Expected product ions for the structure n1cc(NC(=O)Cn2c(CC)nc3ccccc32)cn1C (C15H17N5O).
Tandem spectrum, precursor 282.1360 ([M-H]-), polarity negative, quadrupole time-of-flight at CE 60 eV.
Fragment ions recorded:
strong (>30%): 143.0620 [C9H7N2-]
medium (5-30%): 130.0528 [C8H6N2-] 145.0778 [C9H9N2-]
weak (<5%): 117.0481 [C7H5N2-] 157.0781 [C10H9N2-]
